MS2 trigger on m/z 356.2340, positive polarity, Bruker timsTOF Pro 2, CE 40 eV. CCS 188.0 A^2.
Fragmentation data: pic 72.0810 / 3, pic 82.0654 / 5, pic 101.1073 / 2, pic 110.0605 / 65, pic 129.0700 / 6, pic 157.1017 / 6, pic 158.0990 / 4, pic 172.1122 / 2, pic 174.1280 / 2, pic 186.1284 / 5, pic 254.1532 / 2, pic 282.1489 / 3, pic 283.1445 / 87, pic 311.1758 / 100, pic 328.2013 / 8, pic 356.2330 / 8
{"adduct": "[M+H]+", "neutral_mass": "355.2260", "precursor_ion": "C21H30N3O2+", "fragments": "328.2013 C19H26N3O2+, 311.1758 C19H23N2O2+, 283.1445 C17H19N2O2+, 186.1284 C13H16N+, 157.1017 C12H13+, 129.0700 C10H9+, 110.0605 C6H8NO+, 82.0654 C5H8N+", "neutral_losses": "C2H4 (ethylene) to 328.2013, C2H7N (dimethylamine or ethylamine) to 311.1758", "formula": "C21H29N3O2", "rdbe": "9", "groups": "amide; lactam; tertiary amine; benzene ring", "smiles": "CN(C)CCN1CC(C(=O)N2Cc3ccccc3C3(CCC3)C2)CC1=O"}
